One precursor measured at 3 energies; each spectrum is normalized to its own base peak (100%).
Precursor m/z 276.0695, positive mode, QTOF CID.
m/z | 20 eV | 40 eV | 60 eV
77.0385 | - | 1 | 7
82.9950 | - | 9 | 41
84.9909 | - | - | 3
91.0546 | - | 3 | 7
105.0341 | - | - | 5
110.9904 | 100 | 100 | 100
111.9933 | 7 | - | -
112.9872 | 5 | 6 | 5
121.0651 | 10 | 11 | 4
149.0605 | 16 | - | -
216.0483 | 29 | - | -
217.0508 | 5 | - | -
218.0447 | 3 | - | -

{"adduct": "[M+H]+", "formula": "C14H13NO3S", "smiles": "COC(=O)C(NC(=O)c1ccsc1)c1ccccc1", "name": "methyl 2-phenyl-2-[(thiophen-3-yl)formamido]acetate"}
